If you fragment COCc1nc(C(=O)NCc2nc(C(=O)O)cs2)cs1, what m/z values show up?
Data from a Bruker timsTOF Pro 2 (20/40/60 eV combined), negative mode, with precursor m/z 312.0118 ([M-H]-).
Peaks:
# Big peaks (> 30 %)
180.024 190.008 234.034 268.023 [C10H10N3O2S2-]
# Mid-size peaks (5–30 %)
111.002 [C4H3N2S-] 112.010 [C4H4N2S-] 144.020 157.028 158.035 189.000 195.023 219.010 226.996
# Small peaks (≤ 5 %)
92.014 134.035 150.013 162.997 203.016 209.038 312.011 [C11H10N3O4S2-]
